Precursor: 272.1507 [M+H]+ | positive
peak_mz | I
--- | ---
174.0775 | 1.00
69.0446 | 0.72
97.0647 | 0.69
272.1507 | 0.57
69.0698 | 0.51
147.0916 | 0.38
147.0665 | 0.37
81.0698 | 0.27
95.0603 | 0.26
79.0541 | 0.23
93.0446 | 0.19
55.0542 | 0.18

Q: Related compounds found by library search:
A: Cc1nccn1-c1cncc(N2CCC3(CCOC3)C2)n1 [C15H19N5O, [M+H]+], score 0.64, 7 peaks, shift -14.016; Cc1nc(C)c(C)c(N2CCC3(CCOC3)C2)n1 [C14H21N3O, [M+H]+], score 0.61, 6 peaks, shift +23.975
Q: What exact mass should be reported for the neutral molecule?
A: 271.1433
Q: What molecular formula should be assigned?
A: C14H17N5O
Q: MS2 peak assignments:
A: 174.0775 C8H8N5+; 97.0647 C6H9O+; 69.0446 C3H5N2+
Q: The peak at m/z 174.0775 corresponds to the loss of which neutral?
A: C6H10O
Q: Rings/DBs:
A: 9
Q: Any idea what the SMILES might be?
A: c1cn(-c2cc(N3CCC4(CCOC4)C3)ncn2)cn1
Q: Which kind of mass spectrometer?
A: Orbitrap ID-X
Q: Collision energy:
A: NCE 60
